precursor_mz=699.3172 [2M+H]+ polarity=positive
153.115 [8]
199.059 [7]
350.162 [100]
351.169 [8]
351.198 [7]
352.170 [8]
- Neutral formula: C19H19N5O2
- Peak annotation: 350.162 C19H20N5O2+, 153.115 C7H13N4+
- Count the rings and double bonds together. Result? 13
- functional_groups: amide; benzene ring; pyridine
- Structure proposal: CCc1nnc2n1CCN(C(=O)c1ccc(-c3ccccc3)[nH]c1=O)C2
- Which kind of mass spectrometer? Bruker timsTOF Pro 2
- Collision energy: 40 eV
- Collision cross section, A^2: 241.0
